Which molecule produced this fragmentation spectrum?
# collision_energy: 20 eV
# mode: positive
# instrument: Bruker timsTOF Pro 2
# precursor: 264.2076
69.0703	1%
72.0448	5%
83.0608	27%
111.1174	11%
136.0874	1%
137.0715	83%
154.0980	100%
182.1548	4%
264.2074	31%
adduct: [M+H]+
formula: C15H25N3O
smiles: Cc1cnn(CCC(=O)NC2(C)CCCCCC2)c1
